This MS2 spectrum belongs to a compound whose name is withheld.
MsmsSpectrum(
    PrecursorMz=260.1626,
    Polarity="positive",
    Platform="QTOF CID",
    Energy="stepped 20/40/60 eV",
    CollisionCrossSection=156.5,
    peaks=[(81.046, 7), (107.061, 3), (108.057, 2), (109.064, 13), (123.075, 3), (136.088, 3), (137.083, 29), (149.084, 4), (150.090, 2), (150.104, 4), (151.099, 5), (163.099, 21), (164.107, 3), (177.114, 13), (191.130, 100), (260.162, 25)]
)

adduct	[M+H]+
precursor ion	C12H18N7+
formula	C12H17N7
rdbe	8
smiles	CNc1cc(N2CCCC(n3ccnn3)C2)ncn1
